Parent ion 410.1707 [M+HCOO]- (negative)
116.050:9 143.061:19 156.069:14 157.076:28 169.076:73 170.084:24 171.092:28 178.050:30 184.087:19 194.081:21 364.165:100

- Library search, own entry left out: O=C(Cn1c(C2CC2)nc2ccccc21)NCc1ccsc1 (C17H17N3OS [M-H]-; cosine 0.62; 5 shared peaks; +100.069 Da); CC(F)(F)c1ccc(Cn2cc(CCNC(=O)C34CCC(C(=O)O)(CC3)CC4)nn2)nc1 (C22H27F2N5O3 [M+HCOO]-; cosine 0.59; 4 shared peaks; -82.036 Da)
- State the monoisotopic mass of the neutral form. 365.1739
- Which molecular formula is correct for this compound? C21H23N3O3
- Write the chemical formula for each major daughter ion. 364.165 C21H22N3O3-, 194.081 C10H12NO3-, 184.087 C11H10N3-, 178.050 C9H8NO3-, 171.092 C11H11N2-, 170.084 C11H10N2-, 169.076 C11H9N2-, 157.076 C10H9N2-
- What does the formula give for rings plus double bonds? 12
- Structure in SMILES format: COC(=O)c1cc(CNC(C)c2ncc(-c3ccccc3)[nH]2)ccc1OC
- Which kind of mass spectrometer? Orbitrap ID-X, MSn scans merged into one pseudo-MS2
- CE: NCE 15/20/40/60 merged
